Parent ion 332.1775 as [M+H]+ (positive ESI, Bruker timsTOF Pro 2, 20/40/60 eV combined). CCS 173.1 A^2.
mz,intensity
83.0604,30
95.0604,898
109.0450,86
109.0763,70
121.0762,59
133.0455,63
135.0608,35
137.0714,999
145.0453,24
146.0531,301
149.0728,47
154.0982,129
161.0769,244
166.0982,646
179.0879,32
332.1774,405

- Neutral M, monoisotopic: 331.1696
- Possible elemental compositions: C18H22FN3O2 (+1.9 ppm), C15H26FN3O2S (-8.3 ppm), C13H20F3N7 (-9.1 ppm), C8H26ClN9OS (+9.9 ppm); 37 CHNOPSFCl formulas within 10 ppm
- Formula: C18H22FN3O2
- Suggested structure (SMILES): Cn1nccc1CCC(=O)NCC1CCOC1c1ccc(F)cc1
